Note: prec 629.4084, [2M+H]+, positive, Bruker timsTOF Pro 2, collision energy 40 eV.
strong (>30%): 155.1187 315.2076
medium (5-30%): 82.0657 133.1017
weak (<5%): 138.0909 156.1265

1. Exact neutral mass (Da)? 314.1994
2. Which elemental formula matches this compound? C19H26N2O2
3. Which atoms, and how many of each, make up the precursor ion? C38H53N4O4+
4. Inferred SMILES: Cc1ccccc1C(C)(C)C(=O)NC1CCC(=O)NC12CCC2
